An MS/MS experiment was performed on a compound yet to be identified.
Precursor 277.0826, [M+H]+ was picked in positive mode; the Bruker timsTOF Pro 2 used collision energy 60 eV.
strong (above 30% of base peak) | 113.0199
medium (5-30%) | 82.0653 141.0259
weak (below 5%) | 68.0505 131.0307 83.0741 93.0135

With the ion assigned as [M+H]+, the free molecule has mass 277.0826 - 1.0073 = 276.0753.
Of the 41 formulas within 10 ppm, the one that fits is C11H14F2N2O2S (+3.3 ppm, RDBE 5).
Observed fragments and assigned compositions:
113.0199 C6H3F2+, loss of C5H12N2O2S
82.0653 C5H8N+, loss of C6H7F2NO2S
68.0505 C4H6N+, loss of C7H9F2NO2S
Substructure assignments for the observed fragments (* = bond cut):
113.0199 *c1cc(F)cc(F)c1
82.0653 *CC1CCN(*)C1
68.0505 *C1CCN(*)C1
Structure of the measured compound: 1-[1-(3,5-difluorobenzenesulfonyl)pyrrolidin-3-yl]methanamine, C11H14F2N2O2S, c1c(F)cc(F)cc1S(=O)(=O)N1CCC(CN)C1.
